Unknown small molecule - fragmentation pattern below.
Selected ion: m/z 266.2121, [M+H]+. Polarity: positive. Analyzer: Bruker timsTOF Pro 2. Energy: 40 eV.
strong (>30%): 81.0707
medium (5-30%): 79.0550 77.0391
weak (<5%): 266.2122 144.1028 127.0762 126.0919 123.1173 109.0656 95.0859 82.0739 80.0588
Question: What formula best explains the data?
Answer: C16H27NO2
Question: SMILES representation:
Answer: C=CCC1(CNC2CCC(C(=O)O)CC2)CCCC1
